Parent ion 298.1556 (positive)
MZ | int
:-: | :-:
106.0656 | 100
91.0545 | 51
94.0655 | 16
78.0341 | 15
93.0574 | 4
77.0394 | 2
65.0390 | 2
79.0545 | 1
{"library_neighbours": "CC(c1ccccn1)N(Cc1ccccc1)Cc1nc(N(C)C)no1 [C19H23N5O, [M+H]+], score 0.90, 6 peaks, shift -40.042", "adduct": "[M+H]+", "formula": "C17H19N3O2", "precursor_ion": "C17H20N3O2+", "diagnostic_ions": "91.0545 = benzyl/tropylium, 77.0394 = phenyl", "smiles": "O=C(CNC(=O)Cc1ccccc1)NCCc1ccccn1", "name": "2-(2-phenylacetamido)-N-[2-(pyridin-2-yl)ethyl]acetamide", "instrument": "Bruker timsTOF Pro 2", "collision_energy": "60 eV", "ccs": "165.8"}
